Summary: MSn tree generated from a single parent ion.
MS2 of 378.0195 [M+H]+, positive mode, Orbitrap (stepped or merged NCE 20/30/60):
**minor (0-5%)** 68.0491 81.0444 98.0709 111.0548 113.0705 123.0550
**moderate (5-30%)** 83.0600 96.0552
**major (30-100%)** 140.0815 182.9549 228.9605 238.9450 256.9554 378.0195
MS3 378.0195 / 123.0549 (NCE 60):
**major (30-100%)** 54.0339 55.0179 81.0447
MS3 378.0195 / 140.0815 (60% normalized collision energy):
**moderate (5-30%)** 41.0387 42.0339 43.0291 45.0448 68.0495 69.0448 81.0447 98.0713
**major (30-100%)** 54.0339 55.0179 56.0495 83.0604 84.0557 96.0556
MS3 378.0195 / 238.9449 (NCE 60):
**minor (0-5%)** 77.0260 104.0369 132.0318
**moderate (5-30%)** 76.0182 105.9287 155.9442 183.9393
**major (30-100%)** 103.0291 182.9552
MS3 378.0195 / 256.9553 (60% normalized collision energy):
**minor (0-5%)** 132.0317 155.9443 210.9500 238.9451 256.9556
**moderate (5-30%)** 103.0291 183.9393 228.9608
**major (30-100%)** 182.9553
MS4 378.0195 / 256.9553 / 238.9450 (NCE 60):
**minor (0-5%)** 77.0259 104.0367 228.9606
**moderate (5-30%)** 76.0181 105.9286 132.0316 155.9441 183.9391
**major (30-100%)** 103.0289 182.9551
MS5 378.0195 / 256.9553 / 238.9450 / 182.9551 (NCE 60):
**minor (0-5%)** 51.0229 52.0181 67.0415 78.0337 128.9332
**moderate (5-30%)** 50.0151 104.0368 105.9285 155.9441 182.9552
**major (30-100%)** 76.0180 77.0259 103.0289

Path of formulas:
C14H13BrN5O3+, minus C8H6BrN3O2 gives C6H7N2O+
C14H13BrN5O3+, minus C8H3BrN2O2 gives C6H10N3O+
1. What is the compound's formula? C14H12BrN5O3
2. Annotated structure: O=C1CCC(c2noc(-c3cc(Br)cc4[nH]c(=O)[nH]c34)n2)CN1
